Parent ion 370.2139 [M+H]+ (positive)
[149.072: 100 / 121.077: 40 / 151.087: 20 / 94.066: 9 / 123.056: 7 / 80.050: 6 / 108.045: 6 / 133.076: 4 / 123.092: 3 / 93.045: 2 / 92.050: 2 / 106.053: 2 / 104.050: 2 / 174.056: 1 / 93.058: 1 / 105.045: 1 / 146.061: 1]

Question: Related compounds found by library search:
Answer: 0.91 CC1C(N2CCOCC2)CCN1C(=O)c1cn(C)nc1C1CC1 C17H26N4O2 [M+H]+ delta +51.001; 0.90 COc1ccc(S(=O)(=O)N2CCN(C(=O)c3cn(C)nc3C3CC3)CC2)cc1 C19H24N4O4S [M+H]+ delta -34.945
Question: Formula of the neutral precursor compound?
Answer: C21H27N3O3
Question: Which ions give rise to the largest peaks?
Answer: 151.087 C8H11N2O+, 149.072 C8H9N2O+, 133.076 C8H9N2+, 123.056 C6H7N2O+, 121.077 C7H9N2+
Question: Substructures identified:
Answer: amide, benzene ring, pyrazole
Question: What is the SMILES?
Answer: CCOc1cc2c(cc1OCC)CN(C(=O)c1cn(C)nc1C1CC1)CC2
Question: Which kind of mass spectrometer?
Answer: Bruker timsTOF Pro 2
Question: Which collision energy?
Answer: 40 eV
Question: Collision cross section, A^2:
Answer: 199.7
